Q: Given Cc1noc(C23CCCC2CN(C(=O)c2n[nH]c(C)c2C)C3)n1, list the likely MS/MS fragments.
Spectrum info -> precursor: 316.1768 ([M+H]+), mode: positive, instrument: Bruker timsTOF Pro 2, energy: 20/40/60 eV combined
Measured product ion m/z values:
<peaks>
MZ 110.0968 INT 0.02 [C7H12N+]
MZ 123.0556 INT 1.00 [C6H7N2O+]
MZ 194.1291 INT 0.16 [C10H16N3O+]
MZ 316.1775 INT 0.41 [C16H22N5O2+]
</peaks>
Collision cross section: 173.9
